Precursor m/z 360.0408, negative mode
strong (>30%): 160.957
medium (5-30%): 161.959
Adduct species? [M-H]-. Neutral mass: 361.0484. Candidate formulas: C15H17Cl2NO5 (-0.8 ppm), C17H16ClN3S2 (+1.8 ppm), C8H14Cl2FN7O4 (+3.4 ppm); 134 CHNOPSFCl formulas within 10 ppm. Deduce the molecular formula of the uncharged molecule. C15H17Cl2NO5. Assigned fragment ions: 160.957 C6H3Cl2O-. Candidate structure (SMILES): O=C(O)CN(C(=O)COc1ccc(Cl)cc1Cl)C1CCOCC1. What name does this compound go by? 2-[2-(2,4-dichlorophenoxy)-N-(oxan-4-yl)acetamido]acetic acid. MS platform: Bruker timsTOF Pro 2. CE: 20 eV. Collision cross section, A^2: 183.7.
